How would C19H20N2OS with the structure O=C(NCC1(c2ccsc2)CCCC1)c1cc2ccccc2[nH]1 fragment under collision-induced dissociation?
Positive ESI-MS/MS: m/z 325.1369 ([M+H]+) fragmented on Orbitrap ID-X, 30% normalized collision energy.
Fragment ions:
strong (>30%): 144.0441 [C9H6NO+]
medium (5-30%): 165.0731 [C10H13S+] 161.0708 [C9H9N2O+] 130.0648 118.0648 [C8H8N+] 97.0103 [C5H5S+]
weak (<5%): 325.1352 [C19H21N2OS+] 208.0793 [C11H14NOS+] 182.0998 [C10H16NS+] 147.0802 81.0694 [C6H9+]
